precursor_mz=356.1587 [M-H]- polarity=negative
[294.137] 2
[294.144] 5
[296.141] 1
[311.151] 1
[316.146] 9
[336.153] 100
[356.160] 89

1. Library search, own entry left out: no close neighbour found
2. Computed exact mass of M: 357.1664
3. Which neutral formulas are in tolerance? C16H33Cl2NOS (0.0 ppm), C17H22F3N3O2 (-1.2 ppm), C16H27ClF3NO2 (-6.3 ppm), C12H23N9O2S (-10.0 ppm); 51 CHNOPSFCl formulas within 10 ppm
4. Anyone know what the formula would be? C17H22F3N3O2
5. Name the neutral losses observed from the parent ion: FH (hydrogen fluoride) to 336.153
6. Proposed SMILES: C(C)(=O)Nc1ccc(C)c(C(=O)NCC2CCN(CC(F)(F)F)C2)c1
7. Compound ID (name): 5-acetamido-2-methyl-N-{[1-(2,2,2-trifluoroethyl)pyrrolidin-3-yl]methyl}benzamide
8. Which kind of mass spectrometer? Bruker timsTOF Pro 2
9. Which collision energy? 20 eV
10. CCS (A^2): 180.2
